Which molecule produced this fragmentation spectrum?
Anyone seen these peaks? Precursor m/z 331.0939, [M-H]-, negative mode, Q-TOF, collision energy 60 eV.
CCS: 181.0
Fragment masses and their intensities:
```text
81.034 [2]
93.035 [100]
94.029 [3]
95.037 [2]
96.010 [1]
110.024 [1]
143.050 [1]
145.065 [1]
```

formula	C16H16N2O6
smiles	NC(=O)CC(NC(=O)c1ccc(COc2ccccc2)o1)C(=O)O
name	3-carbamoyl-2-{[5-(phenoxymethyl)furan-2-yl]formamido}propanoic acid
